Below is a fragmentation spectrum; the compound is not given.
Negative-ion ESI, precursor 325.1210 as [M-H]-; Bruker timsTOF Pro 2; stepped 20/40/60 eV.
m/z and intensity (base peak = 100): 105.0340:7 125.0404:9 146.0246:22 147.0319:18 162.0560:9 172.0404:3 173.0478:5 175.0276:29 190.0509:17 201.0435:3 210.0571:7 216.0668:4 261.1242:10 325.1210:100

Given [M-H]-, one obtains M = 325.1210 + 1.0073 = 326.1283 Da.
Accurate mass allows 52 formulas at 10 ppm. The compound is C15H19FN2O5 (+1.5 ppm, 7 rings plus double bonds).
Reading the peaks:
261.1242 C14H17N2O3-, loss of CHFO2
216.0668 C12H10NO3-, loss of C3H8FNO2
210.0571 C10H9FNO3-, loss of C5H9NO2
190.0509 C10H8NO3-, loss of C5H10FNO2
175.0276 C9H5NO3-, loss of C6H13FNO2
162.0560 C9H8NO2-, loss of C6H10FNO3
146.0246 C8H4NO2-, loss of C7H14FNO3
125.0404 C7H6FO-, loss of C8H12N2O4
105.0340 C7H5O-, loss of C8H13FN2O4
Cleavage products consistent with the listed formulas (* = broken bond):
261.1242 *CN(C)C1CN(C(=O)c2ccc(OC)cc2*)CC1O
216.0668 *c1cc(OC)ccc1C(=O)N1CC(*)C(O)C1
210.0571 *C(O)CN(*)C(=O)c1ccc(OC)cc1F
125.0404 *c1ccc(OC)cc1F
Output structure COc1ccc(C(=O)N2CC(O)C(N(C)CC(=O)O)C2)c(F)c1, formula C15H19FN2O5.
